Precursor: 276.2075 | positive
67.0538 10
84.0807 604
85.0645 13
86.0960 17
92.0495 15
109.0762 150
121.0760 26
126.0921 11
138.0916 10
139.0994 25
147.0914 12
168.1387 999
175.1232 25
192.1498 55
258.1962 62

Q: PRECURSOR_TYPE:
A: [M+H]+
Q: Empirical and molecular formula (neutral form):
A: C16H25N3O
Q: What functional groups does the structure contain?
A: amide, pyridine, pyrrolidine
Q: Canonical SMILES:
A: CCC(C)C(=O)N1CCCC1CNc1cccc(C)n1
Q: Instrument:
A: Bruker timsTOF Pro 2
Q: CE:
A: 40 eV
Q: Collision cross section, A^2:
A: 165.1
